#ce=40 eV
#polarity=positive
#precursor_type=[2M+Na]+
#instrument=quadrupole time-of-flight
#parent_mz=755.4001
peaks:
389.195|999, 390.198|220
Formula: C21H26N4O2
Precursor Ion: C42H52N8NaO4+
Fragments: 389.195 C21H26N4NaO2+
